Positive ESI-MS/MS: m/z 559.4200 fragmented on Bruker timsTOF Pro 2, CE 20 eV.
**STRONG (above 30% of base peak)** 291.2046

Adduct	[2M+Na]+
Formula	C15H28N2O2
Fragments	291.2046 C15H28N2NaO2+
